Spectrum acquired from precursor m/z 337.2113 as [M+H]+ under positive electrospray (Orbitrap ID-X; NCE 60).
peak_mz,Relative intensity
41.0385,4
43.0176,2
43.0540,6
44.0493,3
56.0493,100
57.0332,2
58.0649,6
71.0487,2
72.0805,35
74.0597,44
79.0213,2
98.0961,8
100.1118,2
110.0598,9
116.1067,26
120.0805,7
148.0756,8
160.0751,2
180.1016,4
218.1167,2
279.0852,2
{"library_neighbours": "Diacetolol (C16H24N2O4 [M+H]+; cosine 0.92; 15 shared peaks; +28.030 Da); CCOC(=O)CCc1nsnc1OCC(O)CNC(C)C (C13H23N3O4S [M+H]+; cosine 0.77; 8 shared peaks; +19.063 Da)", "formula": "C18H28N2O4", "fragments": "148.0756 C9H10NO+; 116.1067 C6H14NO+; 74.0597 C3H8NO+; 72.0805 C4H10N+; 56.0493 C3H6N+", "smiles": "CCCC(=O)Nc1ccc(OCC(O)CNC(C)C)c(C(C)=O)c1", "name": "acebutolol"}
